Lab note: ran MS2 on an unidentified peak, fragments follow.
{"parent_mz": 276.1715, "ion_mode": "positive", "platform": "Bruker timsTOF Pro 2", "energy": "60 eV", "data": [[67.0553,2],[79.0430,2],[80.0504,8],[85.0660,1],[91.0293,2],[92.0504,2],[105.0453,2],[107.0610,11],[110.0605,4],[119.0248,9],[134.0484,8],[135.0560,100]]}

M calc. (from [M+H]+): 276.1715 - 1.0073 = 275.1642 Da
10 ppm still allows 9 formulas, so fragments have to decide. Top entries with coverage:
C8H21N9S +0.6 ppm, 14%
C15H21N3O2 +3.1 ppm, 97%
C10H22ClN7 +6.2 ppm, 17%
C8H18FN9O +8.7 ppm, 23%
Fragment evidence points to C15H21N3O2; deviation +3.1 ppm, 7 rings plus double bonds.
Peak-by-peak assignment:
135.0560 C7H7N2O+, loss of C8H15NO
134.0484 C7H6N2O+, loss of C8H16NO
119.0248 C6H3N2O+, loss of C9H19NO
107.0610 C6H7N2+, loss of C9H15NO2
80.0504 C5H6N+, loss of C10H16N2O2
Fragment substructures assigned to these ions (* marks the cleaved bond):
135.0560 *C(=O)Nc1ccncc1C
134.0484 *C(=O)Nc1ccncc1C
119.0248 *C(=O)Nc1ccncc1*
107.0610 *Nc1ccncc1C
Formula C15H21N3O2 - structure Cc1cnccc1NC(=O)N1CC(C)OC2(CCC2)C1.
